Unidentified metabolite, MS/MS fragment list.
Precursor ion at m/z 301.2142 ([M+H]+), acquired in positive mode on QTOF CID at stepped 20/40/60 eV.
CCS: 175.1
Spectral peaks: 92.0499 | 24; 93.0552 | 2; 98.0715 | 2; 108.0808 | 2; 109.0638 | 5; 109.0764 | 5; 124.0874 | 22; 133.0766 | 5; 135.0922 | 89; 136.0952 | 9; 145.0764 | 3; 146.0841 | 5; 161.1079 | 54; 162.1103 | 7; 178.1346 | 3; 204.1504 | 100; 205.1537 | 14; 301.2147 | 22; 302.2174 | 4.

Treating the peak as [M+H]+ leaves a neutral of 301.2142 - 1.0073 = 300.2069 Da.
We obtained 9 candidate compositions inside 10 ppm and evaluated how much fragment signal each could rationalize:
C13H25FN6O -1.5 ppm, 44%
C16H24N6 +2.3 ppm, 90%
C15H29ClN4 -3.8 ppm, 10%
C13H28N6S -9.0 ppm, 43%
Taking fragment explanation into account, C16H24N6 ranks highest (+2.3 ppm; RDBE 8).
Fragments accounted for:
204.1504 C12H18N3+, loss of C4H7N3
161.1079 C10H13N2+, loss of C6H12N4
135.0922 C8H11N2+, loss of C8H14N4
124.0874 C6H10N3+, loss of C10H15N3
92.0499 C6H6N+, loss of C10H19N5
Annotation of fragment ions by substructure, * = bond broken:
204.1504 *C(C)N1CCN(c2cc(C)ccn2)CC1
161.1079 *CCN(CC*)c1cc(C)ccn1
124.0874 *C(C)c1nc(CC)n[nH]1
92.0499 *c1cc(C)ccn1
Conclusion: 1-[1-(3-ethyl-1H-1,2,4-triazol-5-yl)ethyl]-4-(4-methylpyridin-2-yl)piperazine, C16H24N6, Cc1ccnc(N2CCN(C(C)c3nc(CC)n[nH]3)CC2)c1.
